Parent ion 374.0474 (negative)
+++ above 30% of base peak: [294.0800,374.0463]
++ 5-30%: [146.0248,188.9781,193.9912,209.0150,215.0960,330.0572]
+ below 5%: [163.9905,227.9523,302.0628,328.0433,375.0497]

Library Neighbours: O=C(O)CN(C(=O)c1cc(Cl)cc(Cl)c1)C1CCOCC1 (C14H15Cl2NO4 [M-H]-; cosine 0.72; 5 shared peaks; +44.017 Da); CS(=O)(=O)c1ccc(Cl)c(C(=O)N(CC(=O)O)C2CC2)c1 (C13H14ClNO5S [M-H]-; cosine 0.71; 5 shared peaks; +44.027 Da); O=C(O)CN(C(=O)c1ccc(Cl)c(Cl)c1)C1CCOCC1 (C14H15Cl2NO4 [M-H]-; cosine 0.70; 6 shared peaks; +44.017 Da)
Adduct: [M-H]-
Candidate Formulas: C15H18ClNO6S (+0.9 ppm), C12H19ClFNO7S (-2.1 ppm), C12H13F4NO8 (-8.1 ppm), C14H10ClF4N5O (+9.8 ppm); 162 CHNOPSFCl formulas within 10 ppm
Formula: C15H18ClNO6S
Smiles: CS(=O)(=O)c1ccc(Cl)c(C(=O)N(CC(=O)O)C2CCOCC2)c1
Instrument: Bruker timsTOF Pro 2
Collision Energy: 20/40/60 eV combined
Ccs: 179.6
